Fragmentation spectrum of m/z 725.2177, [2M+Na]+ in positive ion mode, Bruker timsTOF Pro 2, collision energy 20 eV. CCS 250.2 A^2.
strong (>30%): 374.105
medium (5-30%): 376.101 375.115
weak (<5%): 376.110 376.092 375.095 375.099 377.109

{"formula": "C17H19ClFN3O2"}
